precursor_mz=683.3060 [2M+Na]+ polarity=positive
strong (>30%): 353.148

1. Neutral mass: 330.1580
2. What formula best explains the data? C18H22N2O4
3. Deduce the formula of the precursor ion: C36H44N4NaO8+
4. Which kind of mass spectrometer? Bruker timsTOF Pro 2
5. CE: 40 eV
6. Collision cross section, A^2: 246.5
